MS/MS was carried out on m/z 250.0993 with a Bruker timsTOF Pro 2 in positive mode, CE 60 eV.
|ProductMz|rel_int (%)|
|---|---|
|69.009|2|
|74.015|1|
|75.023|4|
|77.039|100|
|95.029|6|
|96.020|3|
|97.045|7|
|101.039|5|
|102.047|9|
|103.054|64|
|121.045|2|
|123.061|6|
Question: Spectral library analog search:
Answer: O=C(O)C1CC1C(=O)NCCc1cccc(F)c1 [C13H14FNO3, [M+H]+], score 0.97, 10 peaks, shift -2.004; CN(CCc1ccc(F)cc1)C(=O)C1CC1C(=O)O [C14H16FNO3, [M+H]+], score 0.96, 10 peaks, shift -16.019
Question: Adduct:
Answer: [M+H]+
Question: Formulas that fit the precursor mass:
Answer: C7H15F4N3S (-1.0 ppm), C12H12FN3O2 (+2.7 ppm), C10H17FNO3P (-4.0 ppm), C7H13ClFN7 (+6.1 ppm), C7H12F5N3O (+7.9 ppm); 14 CHNOPSFCl formulas within 10 ppm
Question: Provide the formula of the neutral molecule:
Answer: C12H12FN3O2
Question: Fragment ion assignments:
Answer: 123.061 C8H8F+, 103.054 C8H7+, 97.045 C6H6F+, 95.029 C6H4F+, 77.039 C6H5+
Question: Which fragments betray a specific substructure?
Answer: 77.039 = phenyl
Question: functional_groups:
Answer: ester; methoxy; benzene ring; aryl fluoride
Question: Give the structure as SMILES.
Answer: n1cn(CCc2ccccc2F)nc1C(=O)OC
Question: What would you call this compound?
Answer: methyl 1-[2-(2-fluorophenyl)ethyl]-1H-1,2,4-triazole-3-carboxylate
